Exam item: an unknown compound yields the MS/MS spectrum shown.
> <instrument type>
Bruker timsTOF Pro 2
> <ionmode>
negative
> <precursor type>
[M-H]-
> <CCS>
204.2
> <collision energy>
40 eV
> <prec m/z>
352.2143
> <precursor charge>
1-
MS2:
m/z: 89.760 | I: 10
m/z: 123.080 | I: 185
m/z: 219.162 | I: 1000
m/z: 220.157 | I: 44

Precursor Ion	C20H26N5O-
Formula	C20H27N5O
Smiles	Cc1cnccc1CC(=O)N1CC(c2nc(C(C)C)n[nH]2)C(C2CC2)C1
